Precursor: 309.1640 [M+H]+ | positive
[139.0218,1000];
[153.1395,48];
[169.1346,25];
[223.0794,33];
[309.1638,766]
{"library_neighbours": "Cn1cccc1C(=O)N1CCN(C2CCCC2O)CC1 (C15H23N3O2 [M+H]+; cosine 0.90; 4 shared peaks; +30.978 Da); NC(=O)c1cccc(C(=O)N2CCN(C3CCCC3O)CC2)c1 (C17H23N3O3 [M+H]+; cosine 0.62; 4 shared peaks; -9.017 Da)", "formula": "C16H24N2O2S", "smiles": "Cc1cc(C(=O)N2CCN(C3CCCC3O)CC2)c(C)s1", "instrument": "Bruker timsTOF Pro 2", "collision_energy": "20 eV", "ccs": "178.8"}
